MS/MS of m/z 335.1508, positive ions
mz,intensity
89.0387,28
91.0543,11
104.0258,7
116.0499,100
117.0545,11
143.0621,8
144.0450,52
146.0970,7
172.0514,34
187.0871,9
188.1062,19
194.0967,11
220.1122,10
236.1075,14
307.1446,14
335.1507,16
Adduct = [M+H]+
Formula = C19H18N4O2
Diagnostic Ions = 91.0543 = benzyl/tropylium
Groups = amide, benzene ring, morpholine
Name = 2-phenyl-4-[2-(1H-1,2,3-triazol-1-yl)benzoyl]morpholine
Smiles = O=C(c1ccccc1-n1ccnn1)N1CCOC(c2ccccc2)C1
Instrument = Bruker timsTOF Pro 2
Collision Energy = stepped 20/40/60 eV
Ccs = 174.3
